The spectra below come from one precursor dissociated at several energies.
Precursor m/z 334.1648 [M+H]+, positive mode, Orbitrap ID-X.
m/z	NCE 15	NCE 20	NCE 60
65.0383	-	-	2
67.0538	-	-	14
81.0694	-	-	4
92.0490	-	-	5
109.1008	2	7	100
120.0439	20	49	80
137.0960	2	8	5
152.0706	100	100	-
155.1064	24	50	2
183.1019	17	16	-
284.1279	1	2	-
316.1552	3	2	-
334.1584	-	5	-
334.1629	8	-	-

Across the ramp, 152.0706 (C8H10NO2+) is the base peak at the low end and 109.1008 (C8H13+) at the high end.
What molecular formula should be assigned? C18H23NO5
What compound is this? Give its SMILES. COC(=O)c1ccccc1NC(=O)C1CCC(C)(C(=O)O)C1(C)C
